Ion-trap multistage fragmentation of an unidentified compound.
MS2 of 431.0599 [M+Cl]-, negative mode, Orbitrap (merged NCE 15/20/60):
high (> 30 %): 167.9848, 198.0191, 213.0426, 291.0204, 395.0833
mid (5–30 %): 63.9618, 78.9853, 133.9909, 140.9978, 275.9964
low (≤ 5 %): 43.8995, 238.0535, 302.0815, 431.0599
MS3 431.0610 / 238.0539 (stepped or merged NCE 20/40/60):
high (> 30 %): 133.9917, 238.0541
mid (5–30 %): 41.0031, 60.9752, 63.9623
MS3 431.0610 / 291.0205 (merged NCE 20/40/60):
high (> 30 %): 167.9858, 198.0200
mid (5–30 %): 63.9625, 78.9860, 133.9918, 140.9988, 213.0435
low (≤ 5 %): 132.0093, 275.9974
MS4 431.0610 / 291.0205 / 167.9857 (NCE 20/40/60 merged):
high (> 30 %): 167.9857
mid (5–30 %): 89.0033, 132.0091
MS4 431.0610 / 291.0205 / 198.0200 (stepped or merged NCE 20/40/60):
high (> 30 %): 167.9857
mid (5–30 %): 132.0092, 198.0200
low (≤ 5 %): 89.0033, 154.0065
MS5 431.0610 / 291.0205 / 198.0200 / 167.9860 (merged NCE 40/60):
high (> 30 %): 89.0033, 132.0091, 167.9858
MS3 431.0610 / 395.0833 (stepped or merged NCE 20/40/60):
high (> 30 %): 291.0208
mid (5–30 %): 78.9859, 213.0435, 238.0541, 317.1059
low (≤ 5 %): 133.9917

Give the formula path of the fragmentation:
C18H21Cl2N2O4S-, minus C7H9Cl2NO gives C11H12NO3S-
C18H21Cl2N2O4S-, minus C8H9Cl gives C10H12ClN2O4S-, minus C3H9NO2S gives C7H3ClNO2-
C18H21Cl2N2O4S-, minus ClH gives C18H20ClN2O4S-
1. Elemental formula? C18H21ClN2O4S
2. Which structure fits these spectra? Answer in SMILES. COc1ccc(NC(=O)CN(CCc2ccccc2)S(C)(=O)=O)cc1Cl
